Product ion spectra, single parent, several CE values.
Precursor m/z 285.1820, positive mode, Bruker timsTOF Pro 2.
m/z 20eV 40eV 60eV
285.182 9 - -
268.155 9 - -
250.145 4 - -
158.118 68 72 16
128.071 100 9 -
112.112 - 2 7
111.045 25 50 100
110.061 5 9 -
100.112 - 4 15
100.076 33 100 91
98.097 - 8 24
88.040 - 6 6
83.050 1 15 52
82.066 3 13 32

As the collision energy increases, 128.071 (C6H10NO2+) gives way to 111.045 (C6H7O2+) as the dominant ion.
adduct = [M+H]+
fragments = 158.118 C8H16NO2+, 128.071 C6H10NO2+, 111.045 C6H7O2+, 100.112 C6H14N+, 100.076 C5H10NO+, 98.097 C6H12N+, 83.050 C5H7O+, 82.066 C5H8N+
formula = C14H24N2O4
smiles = O=C(N)CCCCC(=O)OCC(=O)N1CCCCC1C
